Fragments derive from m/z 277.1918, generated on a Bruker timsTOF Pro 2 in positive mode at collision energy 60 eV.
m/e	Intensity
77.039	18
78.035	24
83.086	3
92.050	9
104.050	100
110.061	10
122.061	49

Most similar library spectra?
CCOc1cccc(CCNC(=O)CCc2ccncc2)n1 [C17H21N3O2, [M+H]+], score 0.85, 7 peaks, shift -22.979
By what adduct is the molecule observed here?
[M+H]+
Based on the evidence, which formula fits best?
C16H24N2O2
Which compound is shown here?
N-[2-(6-ethoxypyridin-2-yl)ethyl]-2,4-dimethylpent-4-enamide
Elucidated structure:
C=C(C)CC(C)C(=O)NCCc1cccc(OCC)n1
